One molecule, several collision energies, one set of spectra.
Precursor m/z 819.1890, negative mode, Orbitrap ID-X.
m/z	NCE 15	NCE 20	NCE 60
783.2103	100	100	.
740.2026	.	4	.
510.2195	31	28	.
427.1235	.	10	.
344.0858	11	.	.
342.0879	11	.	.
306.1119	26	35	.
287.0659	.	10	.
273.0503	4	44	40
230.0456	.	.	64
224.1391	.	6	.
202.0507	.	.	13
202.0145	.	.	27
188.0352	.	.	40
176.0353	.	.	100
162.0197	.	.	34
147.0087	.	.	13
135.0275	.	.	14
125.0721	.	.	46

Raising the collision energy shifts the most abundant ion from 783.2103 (C38H36ClN8O7S-) to 176.0353 (C9H6NO3-).
- Which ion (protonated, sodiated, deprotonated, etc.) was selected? [M+Cl]-
- Top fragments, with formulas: 783.2103 C38H36ClN8O7S-, 230.0456 C12H8NO4-, 202.0507 C11H8NO3-, 202.0145 C10H4NO4-, 188.0352 C10H6NO3-, 176.0353 C9H6NO3-, 162.0197 C8H4NO3-, 147.0087 C8H3O3-
- What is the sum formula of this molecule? C38H37ClN8O7S
- Proposed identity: dBET1
- Putative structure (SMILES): Cc1sc2c(c1C)C(c1ccc(Cl)cc1)=NC(CC(=O)NCCCCNC(=O)COc1cccc3c1C(=O)N(C1CCC(=O)NC1=O)C3=O)c1nnc(C)n1-2
